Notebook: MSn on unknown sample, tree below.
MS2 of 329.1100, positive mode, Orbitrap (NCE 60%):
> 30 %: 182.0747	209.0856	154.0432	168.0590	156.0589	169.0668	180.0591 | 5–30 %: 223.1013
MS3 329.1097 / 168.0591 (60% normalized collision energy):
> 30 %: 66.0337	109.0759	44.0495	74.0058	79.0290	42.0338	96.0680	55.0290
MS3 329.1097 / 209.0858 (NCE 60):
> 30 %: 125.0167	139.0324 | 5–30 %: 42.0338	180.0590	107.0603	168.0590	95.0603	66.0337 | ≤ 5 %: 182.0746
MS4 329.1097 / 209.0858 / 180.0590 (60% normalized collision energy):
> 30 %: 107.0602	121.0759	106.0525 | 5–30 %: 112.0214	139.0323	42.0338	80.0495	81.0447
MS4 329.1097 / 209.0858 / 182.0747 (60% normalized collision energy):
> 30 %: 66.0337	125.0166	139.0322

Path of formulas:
C13H21N4O2S2+, minus C6H11NO2S gives C7H10N3S+
C13H21N4O2S2+, minus C4H8O2S gives C9H13N4S+, minus CH3N gives C8H10N3S+
C13H21N4O2S2+, minus C4H8O2S gives C9H13N4S+, minus CHN gives C8H12N3S+
Adduct	[M+H]+
Formula	C13H20N4O2S2
Smiles	CSc1nc(C)cc(N2CCN(S(=O)(=O)C3CC3)CC2)n1
